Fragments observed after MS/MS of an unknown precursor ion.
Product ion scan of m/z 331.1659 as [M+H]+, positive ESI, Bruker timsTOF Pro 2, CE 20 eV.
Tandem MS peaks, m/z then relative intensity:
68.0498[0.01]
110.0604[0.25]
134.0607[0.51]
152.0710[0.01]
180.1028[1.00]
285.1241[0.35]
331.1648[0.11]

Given [M+H]+, one obtains M = 331.1659 - 1.0073 = 330.1586 Da.
Considering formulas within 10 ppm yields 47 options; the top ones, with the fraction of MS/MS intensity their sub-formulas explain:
C11H22N8O2S -0.1 ppm, 100%
C15H23FN2O5 -1.4 ppm, 100%
C18H22N2O4 +2.0 ppm, 100%
C13H23ClN6O2 +4.6 ppm, 100%
C12H23N6O3P +5.1 ppm, 100%
Parsimony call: C18H22N2O4 (+2.0 ppm, RDBE 9) beats C11H22N8O2S, which covers the fragments equally but needs more heteroatom kinds.
Reading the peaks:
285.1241 C16H17N2O3+, loss of ethanol (C2H6O)
180.1028 C10H14NO2+, loss of C8H9NO2
134.0607 C8H8NO+, loss of C10H15NO3
110.0604 C6H8NO+, loss of C12H15NO3
Which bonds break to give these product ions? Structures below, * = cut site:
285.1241 *C(=O)c1ccccc1N(C)C(=O)CCc1c(C)noc1C
180.1028 *N(C)c1ccccc1C(=O)OCC
110.0604 *Cc1c(C)noc1C
With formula C18H22N2O4, the structure that explains the spectrum is CCOC(=O)c1ccccc1N(C)C(=O)CCc1c(C)noc1C.
